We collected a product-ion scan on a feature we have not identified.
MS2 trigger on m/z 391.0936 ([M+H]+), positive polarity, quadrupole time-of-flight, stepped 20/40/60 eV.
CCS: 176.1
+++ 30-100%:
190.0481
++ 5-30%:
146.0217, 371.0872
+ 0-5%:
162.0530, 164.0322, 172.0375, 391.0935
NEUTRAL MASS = 390.0861
PRECURSOR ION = C16H18F3N2O4S+
FORMULA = C16H17F3N2O4S
GROUPS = sulfonamide, benzene ring, pyridine, trifluoromethyl
SMILES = CN(C)S(=O)(=O)c1ccc(OCCn2cc(C(F)(F)F)ccc2=O)cc1
